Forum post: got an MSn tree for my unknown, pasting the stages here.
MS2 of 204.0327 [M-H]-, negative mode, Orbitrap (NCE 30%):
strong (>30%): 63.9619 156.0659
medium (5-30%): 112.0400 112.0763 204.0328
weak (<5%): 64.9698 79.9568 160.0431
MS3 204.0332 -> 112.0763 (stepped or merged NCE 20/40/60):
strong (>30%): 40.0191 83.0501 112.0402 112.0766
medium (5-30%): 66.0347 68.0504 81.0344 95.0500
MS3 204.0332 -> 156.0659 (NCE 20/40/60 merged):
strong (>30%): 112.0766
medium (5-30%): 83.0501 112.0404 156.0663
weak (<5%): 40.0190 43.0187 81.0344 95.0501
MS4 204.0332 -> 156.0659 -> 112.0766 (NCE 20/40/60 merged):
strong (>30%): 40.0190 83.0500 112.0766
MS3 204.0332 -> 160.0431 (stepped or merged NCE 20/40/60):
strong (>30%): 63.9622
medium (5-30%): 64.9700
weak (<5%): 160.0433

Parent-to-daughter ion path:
C7H10NO4S- -(CO3S)-> C6H10NO-
C7H10NO4S- -(OS)-> C7H10NO3- -(CO2)-> C6H10NO-
C7H10NO4S- -(CO2)-> C6H10NO2S-
{"formula": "C7H11NO4S", "smiles": "O=C(O)C12CCCN1S(=O)(=O)CC2"}
